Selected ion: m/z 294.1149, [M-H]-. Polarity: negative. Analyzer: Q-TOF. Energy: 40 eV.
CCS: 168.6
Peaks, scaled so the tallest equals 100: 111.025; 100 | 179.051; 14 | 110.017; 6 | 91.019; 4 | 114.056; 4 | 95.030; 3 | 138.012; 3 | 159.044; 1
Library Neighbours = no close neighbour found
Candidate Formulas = C15H18FNO4 (+0.6 ppm), C8H15F2N7O3 (+5.9 ppm), C10H21N3O5S (+6.7 ppm), C11H14FN7O2 (+9.7 ppm); 27 CHNOPSFCl formulas within 10 ppm
Formula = C15H18FNO4
Precursor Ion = C15H17FNO4-
Fragments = 179.051 C10H8FO2-, 114.056 C5H8NO2-, 111.025 C6H4FO-, 110.017 C6H3FO-, 91.019 C6H3O-
Smiles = CCC(Oc1ccccc1F)C(=O)N1CCCC1C(=O)O
